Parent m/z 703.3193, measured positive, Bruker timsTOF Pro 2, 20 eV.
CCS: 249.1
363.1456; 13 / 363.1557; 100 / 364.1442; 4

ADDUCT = [2M+Na]+
NEUTRAL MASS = 340.1648
FORMULA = C17H20N6O2
